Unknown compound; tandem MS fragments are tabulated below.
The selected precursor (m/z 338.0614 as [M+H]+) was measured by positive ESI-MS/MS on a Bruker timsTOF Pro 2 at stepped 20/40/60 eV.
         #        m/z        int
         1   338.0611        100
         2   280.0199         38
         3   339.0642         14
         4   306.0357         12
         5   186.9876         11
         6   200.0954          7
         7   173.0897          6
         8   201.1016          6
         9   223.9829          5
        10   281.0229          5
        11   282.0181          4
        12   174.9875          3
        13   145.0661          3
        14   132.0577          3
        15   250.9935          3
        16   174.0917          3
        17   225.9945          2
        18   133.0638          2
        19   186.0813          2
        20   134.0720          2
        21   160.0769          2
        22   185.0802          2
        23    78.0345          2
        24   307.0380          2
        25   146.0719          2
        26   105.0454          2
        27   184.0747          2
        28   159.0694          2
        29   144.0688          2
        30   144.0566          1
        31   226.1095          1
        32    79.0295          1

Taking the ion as [M+H]+, the neutral mass is 338.0614 - 1.0073 = 337.0541 Da.
Allowing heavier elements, C13H16BrN5O fits at +0.9 ppm (RDBE 8).
Fragment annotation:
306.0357 C12H13BrN5+, loss of methanol (CH4O)
280.0199 C10H11BrN5+, loss of C3H6O
200.0954 C10H10N5+, loss of C3H7BrO
174.9875 C5H8BrN2+, loss of C8H9N3O
Record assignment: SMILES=COC1CN(c2cc(-n3nc(C)c(Br)c3C)ncn2)C1; formula=C13H16BrN5O
